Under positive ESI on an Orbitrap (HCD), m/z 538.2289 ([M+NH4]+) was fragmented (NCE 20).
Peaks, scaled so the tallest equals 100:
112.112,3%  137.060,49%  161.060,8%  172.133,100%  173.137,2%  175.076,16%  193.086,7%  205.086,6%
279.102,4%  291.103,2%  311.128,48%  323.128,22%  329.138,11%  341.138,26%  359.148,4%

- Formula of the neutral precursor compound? C26H32O11
- What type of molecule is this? 2-arylbenzofuran flavonoids
- Predicted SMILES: COc1cc(C2Oc3c(OC)cc(C=CCO)cc3C2CO)ccc1OC1OC(CO)C(O)C(O)C1O
- What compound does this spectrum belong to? Dehydrodiconiferyl alcohol 4-O-beta-D-glucopyranoside
